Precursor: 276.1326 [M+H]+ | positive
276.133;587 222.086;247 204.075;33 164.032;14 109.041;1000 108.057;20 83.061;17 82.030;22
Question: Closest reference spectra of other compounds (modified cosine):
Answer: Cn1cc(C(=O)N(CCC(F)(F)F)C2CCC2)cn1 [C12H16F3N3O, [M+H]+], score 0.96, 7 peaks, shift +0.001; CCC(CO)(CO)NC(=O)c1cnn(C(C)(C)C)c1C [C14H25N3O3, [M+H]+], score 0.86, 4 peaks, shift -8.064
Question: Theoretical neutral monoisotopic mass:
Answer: 275.1245
Question: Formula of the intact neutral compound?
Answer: C12H16F3N3O
Question: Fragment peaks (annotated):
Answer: 222.086 C8H11F3N3O+; 204.075 C8H9F3N3+; 109.041 C5H5N2O+
Question: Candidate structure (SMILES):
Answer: n1cc(C(=O)N(CCC(F)(F)F)CC2CC2)cn1C
Question: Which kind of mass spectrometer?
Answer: Bruker timsTOF Pro 2
Question: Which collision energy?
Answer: 20/40/60 eV combined
Question: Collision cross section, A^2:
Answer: 156.7
